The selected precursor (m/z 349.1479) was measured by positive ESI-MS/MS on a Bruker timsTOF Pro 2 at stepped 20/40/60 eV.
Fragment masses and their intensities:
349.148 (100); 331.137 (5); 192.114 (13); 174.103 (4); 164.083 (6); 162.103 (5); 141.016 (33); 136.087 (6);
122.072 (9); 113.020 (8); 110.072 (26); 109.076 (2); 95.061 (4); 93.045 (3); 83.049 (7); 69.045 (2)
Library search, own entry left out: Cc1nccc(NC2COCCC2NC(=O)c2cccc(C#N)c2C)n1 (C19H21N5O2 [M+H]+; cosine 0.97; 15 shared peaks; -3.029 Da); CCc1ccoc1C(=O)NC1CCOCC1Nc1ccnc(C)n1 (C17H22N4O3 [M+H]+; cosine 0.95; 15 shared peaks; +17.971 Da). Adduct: [M+H]+. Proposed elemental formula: C17H18F2N4O2. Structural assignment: C1OCCC(NC(=O)c2cccc(F)c2F)C1Nc1ccnc(C)n1.
